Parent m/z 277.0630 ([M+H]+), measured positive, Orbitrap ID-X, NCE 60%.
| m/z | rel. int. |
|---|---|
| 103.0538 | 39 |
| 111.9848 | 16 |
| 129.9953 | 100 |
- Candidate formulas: C8H13ClN6OS (-1.0 ppm), C16H8F4 (-1.8 ppm), C14H13O4P (+2.1 ppm), C7H17ClN2O5S (+3.8 ppm), C13H12N2O3S (-4.1 ppm); 23 CHNOPSFCl formulas within 5 ppm
- What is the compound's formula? C13H12N2O3S
- Which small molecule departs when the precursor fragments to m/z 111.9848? C9H11NO2
- Annotated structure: O=C(NCC(C(=O)O)c1ccccc1)c1cscn1
